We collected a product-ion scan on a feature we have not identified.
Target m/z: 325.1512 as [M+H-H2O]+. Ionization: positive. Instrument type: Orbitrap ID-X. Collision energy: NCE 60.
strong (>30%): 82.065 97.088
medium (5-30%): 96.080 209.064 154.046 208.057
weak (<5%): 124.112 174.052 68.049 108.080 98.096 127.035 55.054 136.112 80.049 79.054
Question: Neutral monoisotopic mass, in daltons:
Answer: 342.1555
Question: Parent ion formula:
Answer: C17H20F3N2O+
Question: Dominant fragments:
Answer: 97.088 C6H11N+; 96.080 C6H10N+; 82.065 C5H8N+
Question: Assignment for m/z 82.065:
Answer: C5H8N+
Question: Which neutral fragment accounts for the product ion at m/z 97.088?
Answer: C11H9F3NO
Question: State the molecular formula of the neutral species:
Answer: C17H21F3N2O2
Question: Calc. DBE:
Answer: 7
Question: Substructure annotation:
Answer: lactam, alcohol, tertiary amine, benzene ring, piperidine, trifluoromethyl
Question: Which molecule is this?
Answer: 3-(3-hydroxy-3-methylpiperidin-1-yl)-1-[2-(trifluoromethyl)phenyl]pyrrolidin-2-one
Question: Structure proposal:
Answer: CC1(O)CCCN(C2CCN(c3ccccc3C(F)(F)F)C2=O)C1
